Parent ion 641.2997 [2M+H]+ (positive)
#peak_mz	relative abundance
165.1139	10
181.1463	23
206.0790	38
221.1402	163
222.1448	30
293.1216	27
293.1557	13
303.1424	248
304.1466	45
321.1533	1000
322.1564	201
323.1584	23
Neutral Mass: 320.1460
Formula: C13H19F3N4O2
Fragments: 321.1533 C13H20F3N4O2+, 303.1424 C13H18F3N4O+, 221.1402 C11H17N4O+, 206.0790 C9H11F3NO+
Smiles: CCn1cnnc1C1CCN(C(=O)COCC(F)(F)F)CC1
Name: 1-[4-(4-ethyl-4H-1,2,4-triazol-3-yl)piperidin-1-yl]-2-(2,2,2-trifluoroethoxy)ethan-1-one
Instrument: Bruker timsTOF Pro 2
Collision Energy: 60 eV
Ccs: 233.7
